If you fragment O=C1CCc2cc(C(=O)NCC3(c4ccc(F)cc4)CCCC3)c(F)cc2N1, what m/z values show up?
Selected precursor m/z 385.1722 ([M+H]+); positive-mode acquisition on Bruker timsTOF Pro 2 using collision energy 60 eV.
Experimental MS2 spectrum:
n | MZ | relative abundance | assignment
1 | 109.0451 | 100 | C7H6F+
2 | 192.0463 | 67 | C10H7FNO2+
3 | 164.0513 | 18 | 
4 | 136.0562 | 14 | C8H7FN+
5 | 83.0291 | 8 | 
6 | 150.0355 | 7 | C8H5FNO+
CCS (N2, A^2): 191.4
